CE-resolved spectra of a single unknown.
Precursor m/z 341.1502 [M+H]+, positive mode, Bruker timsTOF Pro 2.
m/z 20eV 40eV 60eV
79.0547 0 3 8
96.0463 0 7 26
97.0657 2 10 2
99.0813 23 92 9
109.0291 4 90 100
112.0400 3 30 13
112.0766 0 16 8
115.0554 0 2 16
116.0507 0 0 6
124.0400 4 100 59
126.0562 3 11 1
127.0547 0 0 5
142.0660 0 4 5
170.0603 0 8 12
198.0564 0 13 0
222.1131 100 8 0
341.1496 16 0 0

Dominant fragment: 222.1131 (C12H16NO3+) at low energy, 109.0291 (C6H5O2+) at high energy.
{"fragments": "222.1131 C12H16NO3+, 198.0564 C12H8NO2+, 170.0603 C11H8NO+, 126.0562 C6H8NO2+, 124.0400 C6H6NO2+, 112.0766 C6H10NO+, 112.0400 C5H6NO2+, 109.0291 C6H5O2+", "formula": "C19H20N2O4", "smiles": "C1COC(C(C)NC(=O)c2occc2COc2cccc(C#N)c2)C1", "name": "3-[(3-cyanophenoxy)methyl]-N-[1-(oxolan-2-yl)ethyl]furan-2-carboxamide"}
